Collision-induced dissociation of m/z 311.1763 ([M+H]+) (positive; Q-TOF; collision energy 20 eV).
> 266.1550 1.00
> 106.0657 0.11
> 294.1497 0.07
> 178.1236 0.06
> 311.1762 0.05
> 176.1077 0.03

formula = C19H22N2O2
fragments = 294.1497 C19H20NO2+; 266.1550 C18H20NO+; 106.0657 C7H8N+
smiles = NC(C(=O)N1CCOC(Cc2ccccc2)C1)c1ccccc1
